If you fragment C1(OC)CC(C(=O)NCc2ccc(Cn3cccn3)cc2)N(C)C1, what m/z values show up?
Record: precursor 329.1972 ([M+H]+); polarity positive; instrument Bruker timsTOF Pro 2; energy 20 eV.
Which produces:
peak_list = [(114.0918, 100, "C6H12NO+"), (329.1978, 44, "C18H25N4O2+"), (261.1606, 28, "C15H21N2O2+"), (82.0655, 8, "C5H8N+")]
